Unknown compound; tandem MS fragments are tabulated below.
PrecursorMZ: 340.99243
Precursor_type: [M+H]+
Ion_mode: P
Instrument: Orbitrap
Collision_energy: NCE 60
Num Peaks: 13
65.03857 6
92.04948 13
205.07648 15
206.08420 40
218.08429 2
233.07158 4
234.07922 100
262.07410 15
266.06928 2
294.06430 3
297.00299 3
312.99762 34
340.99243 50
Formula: C16H9BrN2O2
Smiles: O=c1oc2ccc(Br)cc2cc1-c1nc2ccccc2[nH]1
